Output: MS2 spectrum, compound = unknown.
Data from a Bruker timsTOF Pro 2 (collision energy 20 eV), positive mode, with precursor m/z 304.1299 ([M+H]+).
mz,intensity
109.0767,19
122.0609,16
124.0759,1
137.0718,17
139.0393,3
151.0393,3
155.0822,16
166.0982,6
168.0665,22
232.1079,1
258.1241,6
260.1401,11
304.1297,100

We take [M+H]+, so the intact neutral weighs 304.1299 - 1.0073 = 303.1226 Da.
Candidates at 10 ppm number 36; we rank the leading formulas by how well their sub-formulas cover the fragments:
C15H17N3O4 +2.4 ppm, 100%
C10H18ClN7O2 +5.2 ppm, 100%
C9H18N7O3P +5.8 ppm, 100%
C12H18FN3O5 -1.4 ppm, 99%
Result: C15H17N3O4 (+2.4 ppm, RDBE 9). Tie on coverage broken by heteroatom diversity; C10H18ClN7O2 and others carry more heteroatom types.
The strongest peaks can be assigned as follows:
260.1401 C14H18N3O2+, loss of carbon dioxide (CO2)
258.1241 C14H16N3O2+, loss of formic acid (or H2O + CO) (CH2O2)
168.0665 C8H10NO3+, loss of C7H8N2O
166.0982 C8H12N3O+, loss of C7H6O3
137.0718 C7H9N2O+, loss of C8H9NO3
122.0609 C7H8NO+, loss of C8H10N2O3
109.0767 C6H9N2+, loss of C9H9NO4
Parts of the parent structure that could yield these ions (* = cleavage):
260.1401 *C1c2ccoc2CCN1C(=O)Cc1cnn(CC)c1
258.1241 *C1c2ccoc2CCN1C(=O)Cc1cnn(CC)c1
168.0665 *N1CCc2occc2C1C(=O)O
166.0982 *CN(*)C(=O)Cc1cnn(CC)c1
Compound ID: 5-[2-(1-ethyl-1H-pyrazol-4-yl)acetyl]-4H,5H,6H,7H-furo[3,2-c]pyridine-4-carboxylic acid; molecular formula C15H17N3O4; SMILES CCn1cc(CC(=O)N2CCc3occc3C2C(=O)O)cn1
Stereochemical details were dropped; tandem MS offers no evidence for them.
